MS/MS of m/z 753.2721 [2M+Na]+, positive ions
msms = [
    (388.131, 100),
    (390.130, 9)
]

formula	C17H23N3O4S
precursor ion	C34H46N6NaO8S2+
instrument	Bruker timsTOF Pro 2
collision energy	20/40/60 eV combined
ccs	256.9
